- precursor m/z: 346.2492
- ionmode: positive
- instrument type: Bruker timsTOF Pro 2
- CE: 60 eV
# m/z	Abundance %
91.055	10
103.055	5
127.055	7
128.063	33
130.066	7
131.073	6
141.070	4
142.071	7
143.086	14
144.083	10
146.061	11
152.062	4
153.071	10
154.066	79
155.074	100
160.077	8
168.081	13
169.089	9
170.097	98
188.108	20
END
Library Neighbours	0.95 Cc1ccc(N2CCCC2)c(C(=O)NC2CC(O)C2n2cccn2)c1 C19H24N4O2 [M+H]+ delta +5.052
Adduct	[M+H]+
Formula	C20H31N3O2
Fragments	188.108 C12H14NO+; 170.097 C12H12N+; 168.081 C12H10N+; 155.074 C11H9N+; 154.066 C11H8N+; 146.061 C9H8NO+; 143.086 C11H11+; 128.063 C10H8+
Rdbe	7
Groups	amide, methoxy, tertiary amine, aniline nitrogen, benzene ring, piperazine, pyrrolidine
Smiles	COCCN1CCN(C(=O)c2cc(C)ccc2N2CCCC2)CC1C
Name	1-(2-methoxyethyl)-2-methyl-4-[5-methyl-2-(pyrrolidin-1-yl)benzoyl]piperazine
